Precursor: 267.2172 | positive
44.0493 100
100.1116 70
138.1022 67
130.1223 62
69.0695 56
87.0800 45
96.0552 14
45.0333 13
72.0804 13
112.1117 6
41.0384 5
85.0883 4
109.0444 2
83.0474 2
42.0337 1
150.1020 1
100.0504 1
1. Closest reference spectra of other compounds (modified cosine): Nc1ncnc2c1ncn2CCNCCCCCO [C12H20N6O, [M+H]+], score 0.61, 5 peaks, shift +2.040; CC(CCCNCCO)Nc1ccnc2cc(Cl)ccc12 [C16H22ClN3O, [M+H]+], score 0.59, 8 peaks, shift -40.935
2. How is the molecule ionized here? [M+H]+
3. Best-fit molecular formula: C14H26N4O
4. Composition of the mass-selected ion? C14H27N4O+
5. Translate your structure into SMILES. CC(N(C)Cc1nnc2n1CCCCC2)C(C)(C)O
6. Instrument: Orbitrap ID-X
7. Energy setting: 60% (normalized)
